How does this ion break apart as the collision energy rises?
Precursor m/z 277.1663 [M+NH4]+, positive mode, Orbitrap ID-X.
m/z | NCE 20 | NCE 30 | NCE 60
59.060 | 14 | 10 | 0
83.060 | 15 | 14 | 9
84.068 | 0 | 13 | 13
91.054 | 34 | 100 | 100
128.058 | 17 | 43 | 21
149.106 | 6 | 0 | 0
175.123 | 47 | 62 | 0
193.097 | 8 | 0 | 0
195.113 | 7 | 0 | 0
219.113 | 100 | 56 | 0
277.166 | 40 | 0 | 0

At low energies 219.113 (C12H15N2O2+) dominates the spectrum; 91.054 (C7H7+) does so at high energies.
formula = C14H17N3O2
smiles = N#CCC1CNCCN1C(=O)OCc1ccccc1
